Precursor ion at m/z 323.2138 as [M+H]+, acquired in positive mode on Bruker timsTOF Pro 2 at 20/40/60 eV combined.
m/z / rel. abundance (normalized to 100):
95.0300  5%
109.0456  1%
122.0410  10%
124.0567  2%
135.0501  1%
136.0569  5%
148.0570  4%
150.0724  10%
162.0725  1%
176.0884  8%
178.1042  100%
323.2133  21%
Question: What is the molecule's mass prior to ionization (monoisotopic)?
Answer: 322.2057
Question: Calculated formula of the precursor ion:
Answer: C18H28FN2O2+
Question: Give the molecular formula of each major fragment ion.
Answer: 178.1042 C11H13FN+; 150.0724 C9H9FN+; 122.0410 C7H5FN+
Question: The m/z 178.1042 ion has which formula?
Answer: C11H13FN+
Question: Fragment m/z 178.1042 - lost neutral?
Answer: C7H15NO2
Question: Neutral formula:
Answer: C18H27FN2O2
Question: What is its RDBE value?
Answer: 6
Question: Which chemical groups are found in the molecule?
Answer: alcohol; secondary amine; aniline nitrogen; benzene ring; piperidine; aryl fluoride
Question: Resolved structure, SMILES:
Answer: c1cc(F)cc(N2CCCC(NCC(O)CC3(O)CCC3)C2)c1
